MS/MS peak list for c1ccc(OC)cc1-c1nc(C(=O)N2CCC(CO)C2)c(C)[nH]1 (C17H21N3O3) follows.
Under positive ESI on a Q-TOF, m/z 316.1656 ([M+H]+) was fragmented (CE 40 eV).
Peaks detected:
abundant (above 30% of base peak): 215.0825 [C12H11N2O2+]
less abundant (5-30%): 102.0921 [C5H12NO+], 160.0765, 200.0589 [C11H8N2O2+]
low abundance (below 5%): 146.0607, 172.0640 [C10H8N2O+], 174.0557, 187.0873 [C11H11N2O+]
